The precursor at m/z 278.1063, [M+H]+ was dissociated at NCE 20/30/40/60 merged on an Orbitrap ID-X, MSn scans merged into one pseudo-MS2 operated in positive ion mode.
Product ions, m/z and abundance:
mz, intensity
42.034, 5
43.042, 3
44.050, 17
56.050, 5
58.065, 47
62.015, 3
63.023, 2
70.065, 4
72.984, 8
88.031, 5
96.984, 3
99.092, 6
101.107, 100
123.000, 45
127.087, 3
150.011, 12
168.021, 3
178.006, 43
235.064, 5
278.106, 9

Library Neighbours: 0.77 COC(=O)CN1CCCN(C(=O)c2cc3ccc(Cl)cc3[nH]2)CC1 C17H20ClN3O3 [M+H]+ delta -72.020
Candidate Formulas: C10H17FN3O3P (-0.5 ppm), C12H21ClNO2P (-3.0 ppm), C14H16ClN3O (+3.0 ppm); 13 CHNOPSFCl formulas within 5 ppm
Formula: C14H16ClN3O
Precursor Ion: C14H17ClN3O+
Fragments: 178.006 C9H5ClNO+; 101.107 C5H13N2+; 58.065 C3H8N+
Class: Indoles and derivatives / Indolecarboxylic acids and derivatives
Smiles: CN1CCN(C(=O)c2cc3cc(Cl)ccc3[nH]2)CC1
